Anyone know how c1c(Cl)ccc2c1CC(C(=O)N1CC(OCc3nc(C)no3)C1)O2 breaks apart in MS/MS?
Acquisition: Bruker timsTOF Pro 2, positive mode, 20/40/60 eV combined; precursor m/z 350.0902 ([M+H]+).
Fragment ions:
67.042=3 [C4H5N+] 69.044=2 [C3H5N2+] 89.040=5 [C7H5+] 95.061=13 [C5H7N2+] 97.040=19 [C4H5N2O+] 99.056=2 [C4H7N2O+] 125.016=62 [C7H6Cl+] 141.066=5 [C6H9N2O2+] 153.011=32 [C8H6ClO+] 153.067=11 198.086=5 [C8H12N3O3+] 350.090=100 [C16H17ClN3O4+]
CCS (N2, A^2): 170.1
